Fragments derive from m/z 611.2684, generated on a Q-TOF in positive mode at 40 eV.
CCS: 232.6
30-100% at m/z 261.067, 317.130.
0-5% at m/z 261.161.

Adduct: [2M+Na]+
Formula: C15H22N2O2S
Smiles: CC(C)(C)OC(=O)C1CC2CCC1N2Cc1cscn1
